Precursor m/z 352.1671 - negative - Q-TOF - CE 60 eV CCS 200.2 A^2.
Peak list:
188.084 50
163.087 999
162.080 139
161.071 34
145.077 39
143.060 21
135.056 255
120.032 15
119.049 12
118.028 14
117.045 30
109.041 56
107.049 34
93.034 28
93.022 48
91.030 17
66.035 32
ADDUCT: [M-H]-
NEUTRAL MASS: 353.1739
FORMULA: C20H23N3O3
PRECURSOR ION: C20H22N3O3-
RDBE: 11
SMILES: O=C(NC1CCCOc2ccccc21)c1c[nH]c(C(=O)N2CCCC2)c1
NAME: 5-(pyrrolidine-1-carbonyl)-N-(2,3,4,5-tetrahydro-1-benzoxepin-5-yl)-1H-pyrrole-3-carboxamide
